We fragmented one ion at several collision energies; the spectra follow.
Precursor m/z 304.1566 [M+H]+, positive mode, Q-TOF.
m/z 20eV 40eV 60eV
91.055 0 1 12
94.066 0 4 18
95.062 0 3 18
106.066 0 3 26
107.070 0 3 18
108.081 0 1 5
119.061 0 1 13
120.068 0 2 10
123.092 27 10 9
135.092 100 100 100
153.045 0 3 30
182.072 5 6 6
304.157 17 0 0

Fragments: 153.045 C10H5N2+, 135.092 C8H11N2+, 123.092 C7H11N2+, 120.068 C7H8N2+, 119.061 C7H7N2+, 106.066 C7H8N+, 95.062 C5H7N2+
Formula: C18H17N5
Smiles: Cn1nc2c(c1CNc1cc(C#N)c3ccccc3n1)CCC2
